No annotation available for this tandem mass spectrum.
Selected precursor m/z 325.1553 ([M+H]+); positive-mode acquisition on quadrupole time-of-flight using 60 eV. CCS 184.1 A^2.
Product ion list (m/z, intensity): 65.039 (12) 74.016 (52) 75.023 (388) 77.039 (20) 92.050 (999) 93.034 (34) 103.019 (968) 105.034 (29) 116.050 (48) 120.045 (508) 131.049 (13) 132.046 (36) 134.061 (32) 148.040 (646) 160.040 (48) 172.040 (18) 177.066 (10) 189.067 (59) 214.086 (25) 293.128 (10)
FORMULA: C19H20N2O3
NAME: 3-(4-phenoxypiperidine-1-carbonyl)benzamide
SMILES: NC(=O)c1cccc(C(=O)N2CCC(Oc3ccccc3)CC2)c1
